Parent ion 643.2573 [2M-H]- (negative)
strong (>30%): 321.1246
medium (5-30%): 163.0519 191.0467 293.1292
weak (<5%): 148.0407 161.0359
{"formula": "C19H18N2O3", "fragments": "321.1246 C19H17N2O3-, 293.1292 C18H17N2O2-, 191.0467 C9H7N2O3-, 163.0519 C8H7N2O2-, 148.0407 C8H6NO2-", "smiles": "CC1(NC(=O)c2ccc3c(c2)NC(=O)CO3)Cc2ccccc2C1", "instrument": "Bruker timsTOF Pro 2", "collision_energy": "60 eV", "ccs": "265.4"}
